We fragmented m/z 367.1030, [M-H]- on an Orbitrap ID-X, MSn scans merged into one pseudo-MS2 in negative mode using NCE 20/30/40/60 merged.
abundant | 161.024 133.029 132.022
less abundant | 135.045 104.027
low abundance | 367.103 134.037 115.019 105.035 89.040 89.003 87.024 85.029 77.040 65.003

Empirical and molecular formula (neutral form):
C17H20O9
Label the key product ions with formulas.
161.024 C9H5O3-, 133.029 C8H5O2-, 132.022 C8H4O2-
Inferred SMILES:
COC(=O)C1(O)CC(O)C(O)C(OC(=O)C=Cc2ccc(O)c(O)c2)C1
Which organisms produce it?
Sinoadina racemosa, Chimarrhis turbinata, Centaurea bracteata and 15 more
